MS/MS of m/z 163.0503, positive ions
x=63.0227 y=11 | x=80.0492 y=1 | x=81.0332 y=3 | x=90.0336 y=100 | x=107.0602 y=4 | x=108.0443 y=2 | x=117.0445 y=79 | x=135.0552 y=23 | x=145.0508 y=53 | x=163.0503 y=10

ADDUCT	[M+H]+
CANDIDATE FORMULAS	C8H6N2O2 (+0.6 ppm)
FORMULA	C8H6N2O2
NEUTRAL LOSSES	CO (carbon monoxide) to 135.0552, CH2O2 (formic acid (or H2O + CO)) to 117.0445
SMILES	O=C(O)c1cccc2[nH]cnc12
INSTRUMENT	Orbitrap ID-X
COLLISION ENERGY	60% (normalized)
